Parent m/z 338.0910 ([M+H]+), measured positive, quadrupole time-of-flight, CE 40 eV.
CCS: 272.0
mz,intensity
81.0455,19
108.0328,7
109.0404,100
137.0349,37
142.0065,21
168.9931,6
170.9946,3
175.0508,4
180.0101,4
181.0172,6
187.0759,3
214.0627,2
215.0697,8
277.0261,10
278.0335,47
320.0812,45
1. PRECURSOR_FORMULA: C15H17ClN3O4+
2. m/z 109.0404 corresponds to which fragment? C5H5N2O+
3. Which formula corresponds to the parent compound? C15H16ClN3O4
4. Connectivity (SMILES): CCCOc1ccc(NC(=O)c2cc(C(=O)O)nn2C)cc1Cl
